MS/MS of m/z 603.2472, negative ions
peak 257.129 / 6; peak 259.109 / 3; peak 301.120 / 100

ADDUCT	[2M-H]-
FORMULA	C16H18N2O4
PRECURSOR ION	C32H35N4O8-
FRAGMENTS	301.120 C16H17N2O4-; 259.109 C14H15N2O3-; 257.129 C15H17N2O2-
SMILES	CC(=O)N1CCc2cc(C(=O)NC3CC(C(=O)O)C3)ccc21
INSTRUMENT	Bruker timsTOF Pro 2
COLLISION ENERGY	40 eV
CCS	235.6
